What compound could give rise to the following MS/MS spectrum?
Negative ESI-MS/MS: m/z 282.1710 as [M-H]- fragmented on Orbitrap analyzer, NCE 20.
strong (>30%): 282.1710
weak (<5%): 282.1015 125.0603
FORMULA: C15H25NO4
SMILES: COC1(C(=O)NC2CCC(C(=O)O)CC2)CCCCC1
